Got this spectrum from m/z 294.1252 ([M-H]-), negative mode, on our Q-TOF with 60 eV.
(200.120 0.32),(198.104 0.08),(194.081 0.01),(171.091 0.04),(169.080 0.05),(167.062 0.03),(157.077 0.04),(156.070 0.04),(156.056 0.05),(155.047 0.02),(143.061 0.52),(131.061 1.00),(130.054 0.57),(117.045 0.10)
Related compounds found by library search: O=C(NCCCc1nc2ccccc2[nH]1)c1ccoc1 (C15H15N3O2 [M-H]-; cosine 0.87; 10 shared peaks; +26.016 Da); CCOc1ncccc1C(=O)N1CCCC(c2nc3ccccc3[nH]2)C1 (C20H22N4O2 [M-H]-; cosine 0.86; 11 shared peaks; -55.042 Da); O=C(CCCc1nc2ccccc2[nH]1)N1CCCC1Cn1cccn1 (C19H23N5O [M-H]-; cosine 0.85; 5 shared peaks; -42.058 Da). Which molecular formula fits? C17H17N3O2. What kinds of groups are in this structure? amide; benzene ring; piperidine; furan; imidazole. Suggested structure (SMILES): O=C(c1ccoc1)N1CCCC(c2nc3ccccc3[nH]2)C1.
